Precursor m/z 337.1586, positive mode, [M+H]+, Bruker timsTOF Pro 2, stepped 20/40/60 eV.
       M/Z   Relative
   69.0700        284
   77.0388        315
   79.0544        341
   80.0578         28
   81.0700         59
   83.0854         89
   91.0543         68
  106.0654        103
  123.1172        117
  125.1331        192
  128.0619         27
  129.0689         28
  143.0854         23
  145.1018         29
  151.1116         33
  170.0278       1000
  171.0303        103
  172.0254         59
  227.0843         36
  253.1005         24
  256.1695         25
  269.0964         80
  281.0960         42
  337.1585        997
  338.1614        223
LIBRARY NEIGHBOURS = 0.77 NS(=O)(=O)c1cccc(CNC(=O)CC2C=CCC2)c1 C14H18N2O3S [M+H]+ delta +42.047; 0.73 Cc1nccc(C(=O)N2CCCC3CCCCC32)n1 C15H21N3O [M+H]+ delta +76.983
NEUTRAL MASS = 336.1508
CANDIDATE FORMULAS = C17H24N2O3S (+1.7 ppm), C22H21FO2 (-3.7 ppm), C17H21FN2O4 (+8.3 ppm), C14H28N2O3S2 (-8.4 ppm); 50 CHNOPSFCl formulas within 10 ppm
FORMULA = C17H24N2O3S
SMILES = CC(C)=CC1C(C(=O)NCc2cccc(S(N)(=O)=O)c2)C1(C)C
NAME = 2,2-dimethyl-3-(2-methylprop-1-en-1-yl)-N-[(3-sulfamoylphenyl)methyl]cyclopropane-1-carboxamide
